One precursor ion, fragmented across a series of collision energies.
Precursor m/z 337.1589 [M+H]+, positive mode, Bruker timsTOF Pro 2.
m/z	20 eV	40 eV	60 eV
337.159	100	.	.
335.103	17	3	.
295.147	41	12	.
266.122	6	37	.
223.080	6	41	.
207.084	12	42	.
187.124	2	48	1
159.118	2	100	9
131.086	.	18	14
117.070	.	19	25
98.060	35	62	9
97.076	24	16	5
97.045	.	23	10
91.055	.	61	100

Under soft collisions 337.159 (C17H25N2O3S+) leads; under hard collisions 91.055 (C7H7+) leads.
fragments	295.147 C15H23N2O2S+; 266.122 C14H20NO2S+; 223.080 C12H15O2S+; 207.084 C12H15OS+; 159.118 C12H15+; 131.086 C10H11+; 117.070 C9H9+; 98.060 C5H8NO+
formula	C17H24N2O3S
smiles	C1CCCCC1c1ccc(S(=O)(=O)N2CCNC(=O)CC2)cc1
